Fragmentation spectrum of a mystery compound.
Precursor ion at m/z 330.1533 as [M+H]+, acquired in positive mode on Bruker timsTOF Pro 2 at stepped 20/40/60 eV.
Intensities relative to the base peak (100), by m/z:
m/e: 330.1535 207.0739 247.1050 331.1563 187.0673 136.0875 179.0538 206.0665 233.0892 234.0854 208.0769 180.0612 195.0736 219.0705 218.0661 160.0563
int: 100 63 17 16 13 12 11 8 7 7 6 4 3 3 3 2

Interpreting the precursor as [M+H]+ gives M = 330.1533 - 1.0073, i.e. 329.1460 Da.
Taking C17H17F2N5 from the 41 candidates at 10 ppm (+2.5 ppm error, RDBE 11).
My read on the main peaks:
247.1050 C14H13F2N2+, loss of C3H5N3
207.0739 C11H9F2N2+, loss of C6H9N3
187.0673 C11H8FN2+, loss of C6H10FN3
179.0538 C10H7F2N+, loss of C7H11N4
136.0875 C7H10N3+, loss of C10H8F2N2
Substructure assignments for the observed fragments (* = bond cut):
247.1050 *C1CCCN1c1cc(C)nc2c(F)c(F)ccc12
207.0739 *CN(*)c1cc(C)nc2c(F)c(F)ccc12
179.0538 *c1cc(C)nc2c(F)c(F)ccc12
136.0875 *CCCC(*)c1nncn1C
Formula C17H17F2N5 - structure c1nnc(C2CCCN2c2cc(C)nc3c(F)c(F)ccc23)n1C.
